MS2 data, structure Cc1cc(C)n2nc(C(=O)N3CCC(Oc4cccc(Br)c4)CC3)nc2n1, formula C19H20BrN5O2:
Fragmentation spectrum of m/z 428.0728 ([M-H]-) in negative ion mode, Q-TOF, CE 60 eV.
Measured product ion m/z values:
[78.9189,100] <Br->;[105.0452,32];[117.0440,4];[132.0436,2];[146.0585,26];[147.0675,30] <C7H7N4->;[159.0684,4] <C8H7N4->;[170.9445,95] <C6H4BrO->;[173.0467,13] <C8H5N4O->;[240.0869,2] <C12H10N5O->;[256.1209,46] <C13H14N5O->
